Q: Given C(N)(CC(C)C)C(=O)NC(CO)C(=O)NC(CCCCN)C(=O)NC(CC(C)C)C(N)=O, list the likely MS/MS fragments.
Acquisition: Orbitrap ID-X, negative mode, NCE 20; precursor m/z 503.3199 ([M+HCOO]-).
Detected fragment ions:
[427.302,100];
[457.313,89];
[439.303,3]
